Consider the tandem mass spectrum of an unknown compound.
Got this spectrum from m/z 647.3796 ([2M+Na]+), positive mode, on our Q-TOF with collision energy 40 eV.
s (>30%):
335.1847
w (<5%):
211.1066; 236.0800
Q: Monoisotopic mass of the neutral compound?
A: 312.1950
Q: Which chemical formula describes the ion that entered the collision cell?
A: C36H48N8NaO2+
Q: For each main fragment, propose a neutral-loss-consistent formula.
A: 335.1847 C18H24N4NaO+; 236.0800 C12H11N3NaO+
Q: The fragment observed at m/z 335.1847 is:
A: C18H24N4NaO+
Q: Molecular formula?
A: C18H24N4O
Q: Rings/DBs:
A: 9
Q: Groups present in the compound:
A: urea; benzene ring; imidazole
Q: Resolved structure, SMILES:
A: c1(C(NC(=O)NC2CCCCC2)c2nccn2C)ccccc1
